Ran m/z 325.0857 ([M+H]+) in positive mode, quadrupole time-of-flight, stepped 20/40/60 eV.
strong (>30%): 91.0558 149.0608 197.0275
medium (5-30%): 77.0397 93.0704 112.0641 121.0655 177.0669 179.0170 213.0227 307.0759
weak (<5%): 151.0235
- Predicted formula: C14H16N2O5S
- Connectivity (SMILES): CCc1oncc1NS(=O)(=O)c1cc(C)c(C)c(C(=O)O)c1
